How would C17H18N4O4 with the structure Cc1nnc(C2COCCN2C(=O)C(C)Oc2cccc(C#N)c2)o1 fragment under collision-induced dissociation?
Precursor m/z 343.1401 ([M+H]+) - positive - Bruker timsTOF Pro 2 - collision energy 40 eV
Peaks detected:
86.060 1.000
146.060 0.919
85.040 0.337
118.065 0.238
112.076 0.236
141.079 0.110
102.034 0.090
91.055 0.078
116.050 0.053
119.049 0.042
128.050 0.036
103.055 0.026
Ion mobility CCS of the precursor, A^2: 175.6
